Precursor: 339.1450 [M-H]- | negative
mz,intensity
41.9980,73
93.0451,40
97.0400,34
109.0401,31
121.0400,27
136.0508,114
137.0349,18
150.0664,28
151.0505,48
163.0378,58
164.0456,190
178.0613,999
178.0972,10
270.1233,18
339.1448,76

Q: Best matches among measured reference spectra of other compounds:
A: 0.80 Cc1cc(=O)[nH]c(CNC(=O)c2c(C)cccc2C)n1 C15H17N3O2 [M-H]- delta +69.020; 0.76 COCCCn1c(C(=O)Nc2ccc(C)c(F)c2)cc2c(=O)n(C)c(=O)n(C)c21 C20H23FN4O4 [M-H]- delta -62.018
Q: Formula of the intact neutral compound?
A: C18H20N4O3
Q: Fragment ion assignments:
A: 178.0613 C8H8N3O2-, 164.0456 C7H6N3O2-, 136.0508 C6H6N3O-
Q: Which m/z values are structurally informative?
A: 41.9980 = cyanate
Q: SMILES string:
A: Cc1ccc(CCNC(=O)Cn2c(C)nc3onc(C)c3c2=O)cc1
Q: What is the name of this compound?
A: 2-{3,6-DIMETHYL-4-OXO-4H,5H-[1,2]OXAZOLO[5,4-D]PYRIMIDIN-5-YL}-N-[2-(4-METHYLPHENYL)ETHYL]ACETAMIDE
Q: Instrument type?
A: Orbitrap ID-X
Q: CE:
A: 30% (normalized)
